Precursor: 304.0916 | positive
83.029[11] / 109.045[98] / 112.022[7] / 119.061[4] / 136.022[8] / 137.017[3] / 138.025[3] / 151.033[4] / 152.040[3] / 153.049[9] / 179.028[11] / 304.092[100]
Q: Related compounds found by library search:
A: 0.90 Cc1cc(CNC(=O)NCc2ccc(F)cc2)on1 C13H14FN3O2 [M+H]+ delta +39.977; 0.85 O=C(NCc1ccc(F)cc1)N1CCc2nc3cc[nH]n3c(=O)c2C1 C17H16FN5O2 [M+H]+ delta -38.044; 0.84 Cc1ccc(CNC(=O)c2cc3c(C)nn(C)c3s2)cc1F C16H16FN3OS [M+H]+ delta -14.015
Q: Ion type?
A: [M+H]+
Q: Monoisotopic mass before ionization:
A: 303.0842
Q: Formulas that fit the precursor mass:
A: C15H14FN3OS (+0.5 ppm), C9H14ClN7O3 (-1.1 ppm), C14H13N3O5 (-3.9 ppm), C10H17N5O2S2 (+6.5 ppm), C7H13ClF3N7O (+6.9 ppm); 49 CHNOPSFCl formulas within 10 ppm
Q: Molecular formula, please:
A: C15H14FN3OS
Q: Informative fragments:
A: 109.045 = fluorobenzyl
Q: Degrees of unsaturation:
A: 10
Q: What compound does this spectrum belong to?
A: N-[(4-fluorophenyl)methyl]-1,3-dimethyl-1H-thieno[2,3-c]pyrazole-5-carboxamide
Q: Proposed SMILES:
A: Cc1nn(C)c2sc(C(=O)NCc3ccc(F)cc3)cc12
Q: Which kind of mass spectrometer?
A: Bruker timsTOF Pro 2
Q: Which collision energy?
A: stepped 20/40/60 eV
Q: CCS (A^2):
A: 176.9
